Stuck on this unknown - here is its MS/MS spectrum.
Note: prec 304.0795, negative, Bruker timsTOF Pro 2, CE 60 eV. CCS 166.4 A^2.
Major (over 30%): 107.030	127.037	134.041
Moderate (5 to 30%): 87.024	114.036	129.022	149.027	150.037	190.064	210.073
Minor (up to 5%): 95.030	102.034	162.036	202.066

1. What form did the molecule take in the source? [M-H]-
2. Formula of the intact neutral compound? C16H13F2NO3
3. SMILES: O=C(Cc1cc(F)ccc1F)NCc1cccc(C(=O)O)c1
4. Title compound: 3-{[2-(2,5-difluorophenyl)acetamido]methyl}benzoic acid
